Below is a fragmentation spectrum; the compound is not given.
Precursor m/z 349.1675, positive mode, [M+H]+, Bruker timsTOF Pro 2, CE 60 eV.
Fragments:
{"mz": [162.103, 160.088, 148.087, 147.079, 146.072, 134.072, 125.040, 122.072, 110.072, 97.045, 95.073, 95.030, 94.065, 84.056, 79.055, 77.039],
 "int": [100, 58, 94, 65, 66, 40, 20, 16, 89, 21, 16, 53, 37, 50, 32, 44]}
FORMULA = C17H21FN4O3
GROUPS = amide; alcohol; benzene ring; aryl fluoride
SMILES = Cn1cnnc1C1CC(O)C(CNC(=O)COc2ccc(F)cc2)C1
